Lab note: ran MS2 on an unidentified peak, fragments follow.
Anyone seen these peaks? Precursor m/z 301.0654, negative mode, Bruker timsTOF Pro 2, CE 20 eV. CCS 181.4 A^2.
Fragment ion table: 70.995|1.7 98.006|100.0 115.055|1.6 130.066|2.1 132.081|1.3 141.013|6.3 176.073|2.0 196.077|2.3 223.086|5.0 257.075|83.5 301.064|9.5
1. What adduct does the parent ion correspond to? [M-H]-
2. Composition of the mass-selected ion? C15H13N2O3S-
3. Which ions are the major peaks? 257.075 C14H13N2OS-, 141.013 C5H5N2OS-, 98.006 C4H4NS-
4. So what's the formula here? C15H14N2O3S
5. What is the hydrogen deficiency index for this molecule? 10
6. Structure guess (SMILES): O=C(Cc1cncs1)NC1CC(C(=O)O)c2ccccc21
